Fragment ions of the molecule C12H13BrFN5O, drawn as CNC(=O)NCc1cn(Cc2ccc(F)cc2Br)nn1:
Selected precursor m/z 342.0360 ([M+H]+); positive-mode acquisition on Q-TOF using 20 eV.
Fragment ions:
{161.0647, 100} | {186.9564, 24} C7H5BrF+ | {239.9827, 72} | {267.9888, 10} C10H8BrFN3+ | {285.0149, 81} C10H11BrFN4+ | {310.9949, 6} C11H9BrFN4O+
Ion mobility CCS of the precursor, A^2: 167.4
